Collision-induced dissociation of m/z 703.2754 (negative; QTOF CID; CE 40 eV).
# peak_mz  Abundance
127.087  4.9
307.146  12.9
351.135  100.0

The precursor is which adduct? [2M-H]-. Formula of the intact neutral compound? C20H20N2O4. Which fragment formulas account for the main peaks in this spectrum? 351.135 C20H19N2O4-; 307.146 C19H19N2O2-; 127.087 C6H11N2O-. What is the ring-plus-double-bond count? 12. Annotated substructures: carboxylic acid; amide; benzene ring; piperidine. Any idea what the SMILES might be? NC(=O)C1CCN(C(=O)c2ccccc2-c2ccccc2C(=O)O)CC1. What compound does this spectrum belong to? 2'-(4-carbamoylpiperidine-1-carbonyl)-[1,1'-biphenyl]-2-carboxylic acid.
